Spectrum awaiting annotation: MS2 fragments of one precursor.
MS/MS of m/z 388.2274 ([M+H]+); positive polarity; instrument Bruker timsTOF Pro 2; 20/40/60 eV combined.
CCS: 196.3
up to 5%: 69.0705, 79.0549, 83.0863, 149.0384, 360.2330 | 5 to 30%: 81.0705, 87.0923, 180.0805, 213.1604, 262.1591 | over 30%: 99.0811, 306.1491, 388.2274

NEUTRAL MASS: 387.2192
PRECURSOR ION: C18H34N3O4S+
FRAGMENTS: 306.1491 C12H24N3O4S+; 213.1604 C11H21N2O2+; 99.0811 C6H11O+; 87.0923 C4H11N2+; 81.0705 C6H9+
FORMULA: C18H33N3O4S
RDBE: 4
GROUPS: amide; sulfonamide; piperazine
SMILES: CC1CCOC(C(=O)N2CCN(S(=O)(=O)N(C)C3CCCCC3)CC2)C1
